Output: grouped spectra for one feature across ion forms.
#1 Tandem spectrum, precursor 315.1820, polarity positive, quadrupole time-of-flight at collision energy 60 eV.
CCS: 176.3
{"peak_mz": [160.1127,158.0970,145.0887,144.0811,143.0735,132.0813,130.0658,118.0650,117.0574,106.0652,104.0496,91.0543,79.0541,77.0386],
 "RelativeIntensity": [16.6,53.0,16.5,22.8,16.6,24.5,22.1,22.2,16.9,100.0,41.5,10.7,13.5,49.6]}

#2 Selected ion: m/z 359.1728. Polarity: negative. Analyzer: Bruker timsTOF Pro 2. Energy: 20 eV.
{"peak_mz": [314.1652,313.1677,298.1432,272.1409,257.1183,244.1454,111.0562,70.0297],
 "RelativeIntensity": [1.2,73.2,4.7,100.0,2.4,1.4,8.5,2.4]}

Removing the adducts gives 314.1747 from 315.1820 as [M+H]+, 314.1746 from 359.1728 as [M+HCOO]-.
Formula: C17H22N4O2
Fragments: from the [M+H]+ precursor, 158.0970 C11H12N+; 132.0813 C9H10N+; 106.0652 C7H8N+; 104.0496 C7H6N+; 77.0386 C6H5+
Smiles: Cc1noc(C)c1NC(=O)NCC1CCN(c2ccccc2)C1
